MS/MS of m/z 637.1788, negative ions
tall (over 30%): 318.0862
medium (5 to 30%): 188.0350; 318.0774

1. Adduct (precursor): [2M-H]-
2. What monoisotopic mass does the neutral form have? 319.0932
3. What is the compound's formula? C16H12F3N3O
4. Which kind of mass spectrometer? Bruker timsTOF Pro 2
5. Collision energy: 40 eV
6. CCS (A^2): 234.9
